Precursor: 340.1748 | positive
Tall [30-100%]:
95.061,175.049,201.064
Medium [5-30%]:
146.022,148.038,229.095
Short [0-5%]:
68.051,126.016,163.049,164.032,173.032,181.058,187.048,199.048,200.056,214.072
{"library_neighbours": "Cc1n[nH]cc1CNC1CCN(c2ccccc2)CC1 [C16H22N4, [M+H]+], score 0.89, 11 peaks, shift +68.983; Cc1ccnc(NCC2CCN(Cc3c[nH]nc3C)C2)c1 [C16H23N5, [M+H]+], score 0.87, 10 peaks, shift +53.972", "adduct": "[M+H]+", "candidate_formulas": "C16H20F3N5 (+1.3 ppm), C15H27F2NO3S (-1.3 ppm), C15H25ClF3N3 (-4.1 ppm), C10H22F5N5O2 (-5.4 ppm), C13H29N3O3S2 (+7.3 ppm); 34 CHNOPSFCl formulas within 10 ppm", "formula": "C16H20F3N5", "fragments": "229.095 C11H12F3N2+, 201.064 C9H8F3N2+, 175.049 C7H6F3N2+, 146.022 C6H3F3N+, 95.061 C5H7N2+", "smiles": "FC(F)(F)c1ccc(N2CCC(NCc3c[nH]nc3C)CC2)nc1", "instrument": "Bruker timsTOF Pro 2", "collision_energy": "60 eV", "ccs": "175.5"}
